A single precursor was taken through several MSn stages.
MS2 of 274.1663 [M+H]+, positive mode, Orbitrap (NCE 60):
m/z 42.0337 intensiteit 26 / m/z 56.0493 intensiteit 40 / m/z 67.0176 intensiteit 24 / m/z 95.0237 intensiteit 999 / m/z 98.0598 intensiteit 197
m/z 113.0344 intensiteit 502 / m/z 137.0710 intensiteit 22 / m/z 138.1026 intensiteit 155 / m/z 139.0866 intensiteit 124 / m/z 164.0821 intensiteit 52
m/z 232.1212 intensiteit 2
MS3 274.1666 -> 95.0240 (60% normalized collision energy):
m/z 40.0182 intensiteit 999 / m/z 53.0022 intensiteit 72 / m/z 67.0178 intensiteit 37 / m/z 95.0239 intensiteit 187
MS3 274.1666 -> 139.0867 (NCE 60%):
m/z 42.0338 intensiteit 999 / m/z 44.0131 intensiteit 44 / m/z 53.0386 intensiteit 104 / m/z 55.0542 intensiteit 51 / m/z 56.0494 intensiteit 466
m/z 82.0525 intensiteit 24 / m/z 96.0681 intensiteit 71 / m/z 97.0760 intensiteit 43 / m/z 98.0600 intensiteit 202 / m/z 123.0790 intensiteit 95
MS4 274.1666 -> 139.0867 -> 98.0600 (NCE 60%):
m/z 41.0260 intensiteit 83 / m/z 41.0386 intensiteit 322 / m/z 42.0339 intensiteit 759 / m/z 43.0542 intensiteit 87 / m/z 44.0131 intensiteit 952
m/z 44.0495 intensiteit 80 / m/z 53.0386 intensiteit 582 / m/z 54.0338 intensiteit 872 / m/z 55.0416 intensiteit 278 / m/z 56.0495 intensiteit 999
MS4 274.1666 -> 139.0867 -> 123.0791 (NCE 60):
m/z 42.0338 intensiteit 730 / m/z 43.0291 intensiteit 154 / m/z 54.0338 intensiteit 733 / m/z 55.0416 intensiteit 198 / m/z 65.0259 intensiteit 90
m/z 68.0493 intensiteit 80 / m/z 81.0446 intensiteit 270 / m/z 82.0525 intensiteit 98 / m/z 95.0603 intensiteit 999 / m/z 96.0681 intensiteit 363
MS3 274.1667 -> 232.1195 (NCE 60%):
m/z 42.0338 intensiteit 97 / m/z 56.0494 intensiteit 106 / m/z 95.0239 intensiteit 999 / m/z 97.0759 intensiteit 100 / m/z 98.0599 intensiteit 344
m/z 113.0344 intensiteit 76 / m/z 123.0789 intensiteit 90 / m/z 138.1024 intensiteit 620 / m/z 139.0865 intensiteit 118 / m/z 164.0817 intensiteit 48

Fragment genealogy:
C14H20N5O+ -(C10H17N3)-> C4H3N2O+
C14H20N5O+ -(C7H9N3)-> C7H11N2O+ -(C2H3N)-> C5H8NO+
C14H20N5O+ -(C3H6)-> C11H14N5O+
What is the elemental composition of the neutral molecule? C14H19N5O. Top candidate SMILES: c1(C(=O)Nc2cc(CC)nc(C)n2)ccnn1C(C)C.
